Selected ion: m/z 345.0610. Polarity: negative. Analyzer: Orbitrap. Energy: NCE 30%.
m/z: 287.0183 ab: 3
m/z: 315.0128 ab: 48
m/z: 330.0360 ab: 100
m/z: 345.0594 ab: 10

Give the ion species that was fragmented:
[M-H]-
Q: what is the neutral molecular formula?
C17H14O8
Annotate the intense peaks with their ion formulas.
330.0360 C16H10O8-, 315.0128 C15H7O8-
Identify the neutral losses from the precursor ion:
CH3 (a methyl radical) to 330.0360
What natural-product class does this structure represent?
Shikimates and Phenylpropanoids > Flavonoids > Flavonols
Proposed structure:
COc1c(O)cc2oc(-c3ccc(O)c(O)c3)c(OC)c(=O)c2c1O
Record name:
Axillarin
Producer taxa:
Artemisia annua, Iva hayesiana, Iva axillaris, among others
